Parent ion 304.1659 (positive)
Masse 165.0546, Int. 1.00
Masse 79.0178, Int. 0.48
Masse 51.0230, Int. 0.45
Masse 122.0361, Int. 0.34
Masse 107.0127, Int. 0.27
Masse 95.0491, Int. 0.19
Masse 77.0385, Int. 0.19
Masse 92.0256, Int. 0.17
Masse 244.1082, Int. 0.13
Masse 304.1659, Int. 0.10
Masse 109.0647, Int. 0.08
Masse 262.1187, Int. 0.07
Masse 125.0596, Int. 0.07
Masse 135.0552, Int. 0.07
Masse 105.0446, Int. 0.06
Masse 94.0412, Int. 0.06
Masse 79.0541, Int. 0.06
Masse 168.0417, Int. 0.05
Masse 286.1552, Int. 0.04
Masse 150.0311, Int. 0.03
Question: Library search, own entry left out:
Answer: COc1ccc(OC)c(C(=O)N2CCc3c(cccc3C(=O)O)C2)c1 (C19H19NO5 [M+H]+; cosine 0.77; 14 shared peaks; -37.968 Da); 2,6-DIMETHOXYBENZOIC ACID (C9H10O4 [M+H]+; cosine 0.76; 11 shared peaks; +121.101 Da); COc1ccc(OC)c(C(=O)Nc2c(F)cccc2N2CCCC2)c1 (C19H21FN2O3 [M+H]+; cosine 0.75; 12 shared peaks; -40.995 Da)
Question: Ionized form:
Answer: [M+H]+
Question: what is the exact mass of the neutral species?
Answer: 303.1583
Question: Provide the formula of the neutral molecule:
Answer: C16H21N3O3
Question: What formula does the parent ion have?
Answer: C16H22N3O3+
Question: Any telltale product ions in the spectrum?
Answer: 77.0385 = phenyl
Question: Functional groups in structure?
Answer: amide; methoxy; benzene ring; pyrazole
Question: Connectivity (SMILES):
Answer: COc1ccc(OC)c(C(=O)Nc2cc(C)nn2C(C)C)c1
Question: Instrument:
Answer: Orbitrap ID-X, MSn scans merged into one pseudo-MS2
Question: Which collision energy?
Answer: stepped or merged NCE 20/30/40/60
